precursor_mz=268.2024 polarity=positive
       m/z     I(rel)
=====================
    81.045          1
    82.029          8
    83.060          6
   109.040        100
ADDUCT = [M+H]+
NEUTRAL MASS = 267.1947
FORMULA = C14H25N3O2
PRECURSOR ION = C14H26N3O2+
SMILES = CCC(C)(CO)NC(=O)c1cnn(C(C)(C)C)c1C
INSTRUMENT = Bruker timsTOF Pro 2
COLLISION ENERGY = 60 eV
CCS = 168.8
